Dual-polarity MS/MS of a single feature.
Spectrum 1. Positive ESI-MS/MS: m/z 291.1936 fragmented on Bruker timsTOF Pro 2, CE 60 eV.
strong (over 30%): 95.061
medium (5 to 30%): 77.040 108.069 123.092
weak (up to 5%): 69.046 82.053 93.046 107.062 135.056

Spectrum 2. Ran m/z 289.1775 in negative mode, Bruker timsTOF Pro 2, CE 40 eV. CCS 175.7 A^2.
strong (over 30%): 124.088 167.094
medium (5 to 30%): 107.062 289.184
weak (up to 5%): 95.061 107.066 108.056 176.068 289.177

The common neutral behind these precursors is 290.1863 from 291.1936 as [M+H]+; 290.1848 from 289.1775 as [M-H]-.
Elemental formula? C14H22N6O
Interpreted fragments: from the [M-H]- precursor, 167.094 C7H11N4O-; 124.088 C6H10N3-; 108.056 C5H6N3-; 107.062 C6H7N2-; 95.061 C5H7N2-
Report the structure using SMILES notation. CCn1ccnc1C(C)NC(=O)c1cc(C(C)(C)N)n[nH]1
